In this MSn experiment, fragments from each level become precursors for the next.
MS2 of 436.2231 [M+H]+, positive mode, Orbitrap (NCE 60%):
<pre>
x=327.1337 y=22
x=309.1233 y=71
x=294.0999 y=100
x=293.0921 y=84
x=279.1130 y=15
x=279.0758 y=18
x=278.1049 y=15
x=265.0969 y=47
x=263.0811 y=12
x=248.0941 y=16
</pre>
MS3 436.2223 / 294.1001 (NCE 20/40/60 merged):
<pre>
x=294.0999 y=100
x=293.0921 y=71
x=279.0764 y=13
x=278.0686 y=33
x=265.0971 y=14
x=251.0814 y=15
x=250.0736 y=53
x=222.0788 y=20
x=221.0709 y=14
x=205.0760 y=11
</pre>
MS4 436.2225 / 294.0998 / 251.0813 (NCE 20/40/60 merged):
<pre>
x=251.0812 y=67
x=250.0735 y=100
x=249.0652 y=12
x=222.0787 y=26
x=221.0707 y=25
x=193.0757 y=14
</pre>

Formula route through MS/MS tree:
C25H30N3O4+, minus C8H16NO gives C17H14N2O3+, minus C2H3O gives C15H11N2O2+
Question: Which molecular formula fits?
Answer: C25H29N3O4
Question: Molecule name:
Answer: 6,7-DIMETHOXY-N-(4-METHOXYPHENYL)-2-(3-METHYLPIPERIDINE-1-CARBONYL)QUINOLIN-4-AMINE
Question: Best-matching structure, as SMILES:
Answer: COc1ccc(Nc2cc(C(=O)N3CCCC(C)C3)nc3cc(OC)c(OC)cc23)cc1
